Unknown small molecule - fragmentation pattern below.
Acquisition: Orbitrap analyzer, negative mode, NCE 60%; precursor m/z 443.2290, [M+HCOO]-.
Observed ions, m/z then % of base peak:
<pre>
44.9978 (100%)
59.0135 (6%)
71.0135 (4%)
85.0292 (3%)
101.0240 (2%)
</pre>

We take [M+HCOO]-, so the intact neutral weighs 443.2290 - 44.9982 = 398.2308 Da.
Only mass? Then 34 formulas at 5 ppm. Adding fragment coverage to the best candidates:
C21H34O7 +0.9 ppm, 100%
C22H38O2S2 -1.3 ppm, 100%
C18H35FO8 -2.0 ppm, 100%
C22H30N4O3 -2.5 ppm, 100%
Fragment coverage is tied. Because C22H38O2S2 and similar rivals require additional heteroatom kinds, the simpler C21H34O7 is chosen (+0.9 ppm; RDBE 5).
So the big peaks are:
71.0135 C3H3O2-, loss of C19H32O7
59.0135 C2H3O2-, loss of C20H32O7; acetate or sugar cross-ring ion
44.9978 CHO2-, loss of C21H34O7
Parts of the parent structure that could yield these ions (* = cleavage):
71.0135 *C(O)C(*)CO
Note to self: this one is C1=C(C)C(OC2OC(CO)C(O)C(O)C2O)CC2C(C)CC(=O)C(C(C)C)C12, C21H34O7.
Class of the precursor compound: Lipids and lipid-like molecules > Prenol lipids > Terpene glycosides
